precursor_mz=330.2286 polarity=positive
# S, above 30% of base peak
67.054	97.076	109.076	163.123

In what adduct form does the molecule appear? [M+H]+
Formulas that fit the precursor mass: C18H35NS2 (+0.7 ppm), C18H27N5O (-0.7 ppm), C10H29ClFN9 (-1.6 ppm), C15H28FN5O2 (-4.2 ppm); 6 CHNOPSFCl formulas within 5 ppm
Empirical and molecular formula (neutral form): C18H27N5O
Write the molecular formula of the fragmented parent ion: C18H28N5O+
Give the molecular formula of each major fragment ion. 163.123 C10H15N2+, 109.076 C6H9N2+, 97.076 C5H9N2+, 67.054 C5H7+
Predicted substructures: tertiary amine; piperidine; pyrazole
Molecular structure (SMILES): c1(C)noc(C2CCN(Cc3cn(C)nc3C3CCCC3)CC2)n1
Which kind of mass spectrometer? Orbitrap ID-X
Collision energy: NCE 60%
